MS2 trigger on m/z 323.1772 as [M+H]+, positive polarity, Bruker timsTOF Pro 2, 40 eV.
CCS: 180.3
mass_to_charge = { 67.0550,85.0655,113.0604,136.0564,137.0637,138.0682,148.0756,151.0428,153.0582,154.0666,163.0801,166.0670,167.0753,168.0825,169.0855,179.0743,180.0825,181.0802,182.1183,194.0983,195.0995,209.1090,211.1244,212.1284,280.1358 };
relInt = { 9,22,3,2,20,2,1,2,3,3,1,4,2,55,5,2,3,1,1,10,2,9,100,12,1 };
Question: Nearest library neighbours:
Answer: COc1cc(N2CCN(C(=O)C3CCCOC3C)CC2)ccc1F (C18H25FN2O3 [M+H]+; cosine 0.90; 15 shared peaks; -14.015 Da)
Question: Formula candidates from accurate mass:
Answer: C17H23FN2O3 (+2.0 ppm), C12H24ClFN6O (+4.7 ppm), C17H26ClF3 (+7.5 ppm); 28 CHNOPSFCl formulas within 10 ppm
Question: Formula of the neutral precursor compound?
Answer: C17H23FN2O3
Question: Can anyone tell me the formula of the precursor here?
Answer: C17H24FN2O3+
Question: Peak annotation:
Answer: 211.1244 C11H16FN2O+, 194.0983 C11H13FNO+, 168.0825 C9H11FNO+, 137.0637 C8H8FN+, 85.0655 C5H9O+
Question: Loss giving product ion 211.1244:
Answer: C6H8O2
Question: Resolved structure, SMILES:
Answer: COc1cc(N2CCN(C(=O)C3CCCOC3)CC2)ccc1F
